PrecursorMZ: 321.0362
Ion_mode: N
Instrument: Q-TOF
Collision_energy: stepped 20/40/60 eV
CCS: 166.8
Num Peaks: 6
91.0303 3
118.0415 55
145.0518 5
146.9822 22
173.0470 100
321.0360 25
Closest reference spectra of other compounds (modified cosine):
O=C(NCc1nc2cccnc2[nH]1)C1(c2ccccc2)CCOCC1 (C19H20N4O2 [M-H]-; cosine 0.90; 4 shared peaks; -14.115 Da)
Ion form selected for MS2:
[M-H]-
Possible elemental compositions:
C14H9ClF2N4O (+0.6 ppm), C14H12ClFN4S (-6.4 ppm), C8H12Cl2N8O2 (-7.9 ppm), C8H16FO10P (-9.4 ppm); 101 CHNOPSFCl formulas within 10 ppm
Empirical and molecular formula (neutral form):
C14H9ClF2N4O
Major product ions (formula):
173.0470 C8H5N4O-; 146.9822 C6H2ClF2-; 145.0518 C7H5N4-; 118.0415 C6H4N3-
Please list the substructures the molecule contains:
amide, benzene ring, pyridine, aryl fluoride, aryl chloride
Suggested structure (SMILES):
O=C(NCc1nnc2ccccn12)c1cc(F)c(F)cc1Cl
